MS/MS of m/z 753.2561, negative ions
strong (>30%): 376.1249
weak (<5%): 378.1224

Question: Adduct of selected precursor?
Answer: [2M-H]-
Question: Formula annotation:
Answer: C17H20FN5O2S
Question: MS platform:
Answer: Bruker timsTOF Pro 2
Question: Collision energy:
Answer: 20 eV
Question: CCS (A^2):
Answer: 259.5
